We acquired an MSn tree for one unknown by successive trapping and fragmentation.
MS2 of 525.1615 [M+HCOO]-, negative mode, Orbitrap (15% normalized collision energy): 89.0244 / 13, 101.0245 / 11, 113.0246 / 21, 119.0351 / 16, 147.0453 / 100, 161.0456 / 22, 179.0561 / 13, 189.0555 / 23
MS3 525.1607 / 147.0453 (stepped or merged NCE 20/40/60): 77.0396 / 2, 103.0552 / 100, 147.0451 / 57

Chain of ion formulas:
C24H29O13-, minus C15H22O11 gives C9H7O2-
Formula	C23H28O11
Class	Lipids and lipid-like molecules > Fatty Acyls > Fatty acyl glycosides
Smiles	C1C(C(=O)OC)=CC(O)C(O)C1OC1OC(CO)C(O)C(O)C1OC(=O)C=Cc1ccccc1
